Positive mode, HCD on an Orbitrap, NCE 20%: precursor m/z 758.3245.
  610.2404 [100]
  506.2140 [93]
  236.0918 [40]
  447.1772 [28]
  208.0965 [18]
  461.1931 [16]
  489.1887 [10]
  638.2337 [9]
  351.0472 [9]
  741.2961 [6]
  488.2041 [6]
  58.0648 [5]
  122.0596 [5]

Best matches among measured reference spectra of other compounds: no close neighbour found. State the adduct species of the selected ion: [M+NH4]+. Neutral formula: C37H48N4O8S2. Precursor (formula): C37H52N5O8S2+. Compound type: Carboxylic acids and derivatives / Amino acids, peptides, and analogues. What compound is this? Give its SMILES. CCCCC1(CCCC)CN(c2ccccc2)c2cc(SC)c(OCC(=O)NC(C(=O)NC(CC)C(=O)O)c3ccc(O)cc3)cc2S(=O)(=O)N1. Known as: Odevixibat.
